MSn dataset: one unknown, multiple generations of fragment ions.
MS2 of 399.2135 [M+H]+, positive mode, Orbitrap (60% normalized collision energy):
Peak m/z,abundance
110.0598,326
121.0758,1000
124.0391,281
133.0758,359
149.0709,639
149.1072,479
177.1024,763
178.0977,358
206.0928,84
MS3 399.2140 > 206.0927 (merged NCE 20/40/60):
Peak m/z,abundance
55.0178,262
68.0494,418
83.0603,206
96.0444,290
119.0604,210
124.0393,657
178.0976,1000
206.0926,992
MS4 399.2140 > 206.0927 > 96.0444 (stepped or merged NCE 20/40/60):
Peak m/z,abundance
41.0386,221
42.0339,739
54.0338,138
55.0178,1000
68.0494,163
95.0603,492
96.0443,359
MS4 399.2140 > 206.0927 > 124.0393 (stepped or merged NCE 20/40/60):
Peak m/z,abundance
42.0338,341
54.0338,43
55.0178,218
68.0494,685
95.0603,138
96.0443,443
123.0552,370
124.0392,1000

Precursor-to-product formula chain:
C20H27N6O3+ -(C10H15N3O)-> C10H12N3O2+ -(C5H6N2O)-> C5H6NO+
C20H27N6O3+ -(C10H15N3O)-> C10H12N3O2+ -(C4H6N2)-> C6H6NO2+
- Suggest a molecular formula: C20H26N6O3
- What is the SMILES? c1cnc(N2CCOCC2)c(CNC(=O)C2CC(=O)N(C)C2c2nccn2C)c1
